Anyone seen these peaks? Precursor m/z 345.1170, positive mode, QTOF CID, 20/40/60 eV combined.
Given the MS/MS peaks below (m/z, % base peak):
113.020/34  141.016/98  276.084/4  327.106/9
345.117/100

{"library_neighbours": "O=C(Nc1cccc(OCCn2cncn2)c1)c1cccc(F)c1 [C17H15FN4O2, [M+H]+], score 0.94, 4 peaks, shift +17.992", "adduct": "[M+H]+", "formula": "C17H14F2N4O2", "fragments": "327.106 C17H13F2N4O+; 276.084 C15H12F2NO2+; 141.016 C7H3F2O+; 113.020 C6H3F2+", "smiles": "c1ccc(NC(=O)c2cc(F)cc(F)c2)cc1OCCn1cncn1"}
